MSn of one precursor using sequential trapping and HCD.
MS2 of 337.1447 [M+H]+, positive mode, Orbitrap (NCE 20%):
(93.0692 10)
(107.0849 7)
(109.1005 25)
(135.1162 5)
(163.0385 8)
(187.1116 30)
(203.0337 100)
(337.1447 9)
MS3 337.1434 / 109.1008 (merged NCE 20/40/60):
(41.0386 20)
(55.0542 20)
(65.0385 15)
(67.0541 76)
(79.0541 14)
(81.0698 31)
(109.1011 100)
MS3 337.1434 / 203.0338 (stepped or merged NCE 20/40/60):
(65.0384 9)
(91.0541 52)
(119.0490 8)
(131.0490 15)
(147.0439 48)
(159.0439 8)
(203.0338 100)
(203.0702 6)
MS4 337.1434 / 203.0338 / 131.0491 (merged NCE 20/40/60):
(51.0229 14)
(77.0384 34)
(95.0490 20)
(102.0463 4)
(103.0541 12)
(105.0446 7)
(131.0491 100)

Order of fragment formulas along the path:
C21H21O4+, minus C13H8O4 gives C8H13+
C21H21O4+, minus C10H14 gives C11H7O4+
Q: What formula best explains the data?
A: C21H20O4
Q: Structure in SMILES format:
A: C=C(C)C=CCC(C)=CCOc1c2ccoc2cc2oc(=O)ccc12
Q: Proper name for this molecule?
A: Anhydronotoptol
Q: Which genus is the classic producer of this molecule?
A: Hansenia
